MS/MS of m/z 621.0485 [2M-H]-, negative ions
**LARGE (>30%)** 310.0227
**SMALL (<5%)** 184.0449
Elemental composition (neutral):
C13H13NO4S2
Top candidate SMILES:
c1cc(NS(=O)(=O)c2cc(C(=O)O)cs2)cc(C)c1C
Instrument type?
Bruker timsTOF Pro 2
Energy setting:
20 eV
CCS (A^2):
229.6
